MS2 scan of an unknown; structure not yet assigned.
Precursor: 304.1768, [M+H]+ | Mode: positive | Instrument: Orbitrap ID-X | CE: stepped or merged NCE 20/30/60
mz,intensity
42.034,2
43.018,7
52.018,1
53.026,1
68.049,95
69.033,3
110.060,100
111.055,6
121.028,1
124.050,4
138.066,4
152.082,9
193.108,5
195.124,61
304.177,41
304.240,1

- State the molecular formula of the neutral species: C15H21N5O2
- Please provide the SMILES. N1(c2cc(OC)ncn2)CCN(Cc2c(C)noc2C)CC1
